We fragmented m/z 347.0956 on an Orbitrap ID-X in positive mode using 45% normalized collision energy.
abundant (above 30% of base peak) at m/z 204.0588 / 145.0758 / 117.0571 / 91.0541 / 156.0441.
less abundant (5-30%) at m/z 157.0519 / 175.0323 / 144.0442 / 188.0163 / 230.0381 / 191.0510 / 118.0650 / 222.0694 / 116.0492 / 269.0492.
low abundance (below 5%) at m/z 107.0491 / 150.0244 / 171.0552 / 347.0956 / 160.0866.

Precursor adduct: [M+H]+. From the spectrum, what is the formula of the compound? C19H14N4OS. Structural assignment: N1=C(c2cc3ccccc3o2)CSc2nnc(Cc3ccccc3)n21.
